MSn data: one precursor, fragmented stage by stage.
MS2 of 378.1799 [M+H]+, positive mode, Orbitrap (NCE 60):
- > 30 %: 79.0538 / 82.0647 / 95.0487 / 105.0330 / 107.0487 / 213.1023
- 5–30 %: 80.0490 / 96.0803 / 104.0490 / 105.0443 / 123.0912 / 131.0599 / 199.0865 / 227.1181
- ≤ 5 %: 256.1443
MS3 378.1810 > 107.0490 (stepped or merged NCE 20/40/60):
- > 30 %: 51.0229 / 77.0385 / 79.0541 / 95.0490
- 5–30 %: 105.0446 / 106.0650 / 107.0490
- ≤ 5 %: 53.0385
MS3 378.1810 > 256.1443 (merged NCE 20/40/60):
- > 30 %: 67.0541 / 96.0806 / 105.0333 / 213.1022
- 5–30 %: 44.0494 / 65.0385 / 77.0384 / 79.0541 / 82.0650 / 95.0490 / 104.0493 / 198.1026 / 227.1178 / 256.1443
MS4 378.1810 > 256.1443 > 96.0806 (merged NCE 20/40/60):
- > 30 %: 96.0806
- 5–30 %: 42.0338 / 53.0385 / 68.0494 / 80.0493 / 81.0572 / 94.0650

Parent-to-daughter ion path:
C22H24N3O3+ -(C15H17N3O2)-> C7H7O+
C22H24N3O3+ -(C7H6O2)-> C15H18N3O+ -(C9H8N2O)-> C6H10N+
Question: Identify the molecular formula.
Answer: C22H23N3O3
Question: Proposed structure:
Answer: O=C(COc1ccccc1)N1CCC(Cc2nnc(-c3ccccc3)o2)CC1
Question: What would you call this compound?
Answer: 2-PHENOXY-1-{4-[(5-PHENYL-1,3,4-OXADIAZOL-2-YL)METHYL]PIPERIDIN-1-YL}ETHAN-1-ONE
